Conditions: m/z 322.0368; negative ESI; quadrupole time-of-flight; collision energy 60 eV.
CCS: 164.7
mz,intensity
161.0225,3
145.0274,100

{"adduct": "[M-H]-", "neutral_mass": "323.0439", "formula": "C12H12F3NO4S", "smiles": "C1(C(=O)O)CCCN1S(=O)(=O)c1cccc(C(F)(F)F)c1"}
